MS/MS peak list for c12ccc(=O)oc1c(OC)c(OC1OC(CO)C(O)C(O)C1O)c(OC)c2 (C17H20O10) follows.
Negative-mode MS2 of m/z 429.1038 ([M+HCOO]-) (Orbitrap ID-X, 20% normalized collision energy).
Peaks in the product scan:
221.0448 <100> "C11H9O5-"
44.9978 <11> "CHO2-"
